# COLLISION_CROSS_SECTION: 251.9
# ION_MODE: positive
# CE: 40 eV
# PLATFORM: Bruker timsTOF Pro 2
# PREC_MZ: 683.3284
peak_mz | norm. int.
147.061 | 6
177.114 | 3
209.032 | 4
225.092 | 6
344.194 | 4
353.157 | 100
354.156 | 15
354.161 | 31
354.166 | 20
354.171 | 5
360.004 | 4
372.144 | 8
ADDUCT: [2M+Na]+
FORMULA: C17H22N4O3
NAME: N-[(2-ethoxypyridin-3-yl)methyl]-2-(3-methyl-1,2-oxazol-5-yl)pyrrolidine-1-carboxamide
SMILES: CCOc1ncccc1CNC(=O)N1CCCC1c1cc(C)no1
